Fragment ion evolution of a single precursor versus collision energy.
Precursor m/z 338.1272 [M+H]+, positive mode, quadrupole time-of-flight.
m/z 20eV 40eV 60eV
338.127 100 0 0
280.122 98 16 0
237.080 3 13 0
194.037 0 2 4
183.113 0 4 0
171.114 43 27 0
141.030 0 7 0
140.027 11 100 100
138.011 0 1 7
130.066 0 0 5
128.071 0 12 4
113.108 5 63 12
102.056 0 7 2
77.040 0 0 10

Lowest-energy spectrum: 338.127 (C16H21ClN3O3+) on top. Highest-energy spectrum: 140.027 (C7H7ClN+) on top.
1. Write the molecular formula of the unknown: C16H20ClN3O3
2. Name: 1-(2-chlorophenyl)-3-[4-(2-hydroxyacetyl)piperazin-1-yl]pyrrolidin-2-one
3. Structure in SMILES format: O=C(CO)N1CCN(C2CCN(c3ccccc3Cl)C2=O)CC1
